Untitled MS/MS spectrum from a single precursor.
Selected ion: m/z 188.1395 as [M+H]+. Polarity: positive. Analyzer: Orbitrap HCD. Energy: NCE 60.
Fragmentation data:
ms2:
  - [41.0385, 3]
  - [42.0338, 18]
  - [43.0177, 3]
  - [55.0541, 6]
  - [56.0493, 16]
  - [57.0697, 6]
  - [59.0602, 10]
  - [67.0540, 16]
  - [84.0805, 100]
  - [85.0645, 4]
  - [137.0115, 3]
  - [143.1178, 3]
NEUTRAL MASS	187.1321
PRECURSOR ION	C8H18N3O2+
FRAGMENTS	84.0805 C5H10N+, 67.0540 C5H7+, 59.0602 C2H7N2+, 56.0493 C3H6N+, 42.0338 C2H4N+
DIAGNOSTIC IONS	57.0697 = butyl cation
FORMULA	C8H17N3O2
RDBE	2
CLASS	Amino acids, peptides, and analogues
GROUPS	carboxylic acid, primary amine
SMILES	NC(C)=NCCCCC(N)C(=O)O
NAME	(2S)-2-amino-6-(ethanimidoylamino)hexanoic acid
